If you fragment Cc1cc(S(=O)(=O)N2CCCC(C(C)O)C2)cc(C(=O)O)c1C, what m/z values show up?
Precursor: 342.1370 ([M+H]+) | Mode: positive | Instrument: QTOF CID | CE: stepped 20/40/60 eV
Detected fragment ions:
ms2 = [(77.0391,15),(91.0549,17),(93.0703,13),(110.0970,6),(121.0652,7),(149.0603,62),(177.0666,7),(213.0221,15),(256.0642,22),(324.1264,100),(342.1367,12)]
